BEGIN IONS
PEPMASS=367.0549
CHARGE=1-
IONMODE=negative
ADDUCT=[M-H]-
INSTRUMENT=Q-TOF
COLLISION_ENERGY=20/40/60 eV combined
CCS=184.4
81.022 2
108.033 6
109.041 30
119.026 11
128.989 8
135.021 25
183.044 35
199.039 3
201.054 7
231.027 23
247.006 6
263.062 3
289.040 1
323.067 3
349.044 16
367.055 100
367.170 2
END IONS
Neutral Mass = 368.0613
Precursor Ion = C14H15N4O4S2-
Fragments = 231.027 C8H11N2O2S2-, 135.021 C6H3N2O2-, 109.041 C5H5N2O-
Formula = C14H16N4O4S2
Rdbe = 9
Groups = amide, phenol, sulfonamide, thioether, pyridine
Name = N-(4-hydroxypyridin-3-yl)-4-(thiomorpholine-4-sulfonyl)-1H-pyrrole-2-carboxamide
Smiles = O=C(Nc1cnccc1O)c1cc(S(=O)(=O)N2CCSCC2)c[nH]1
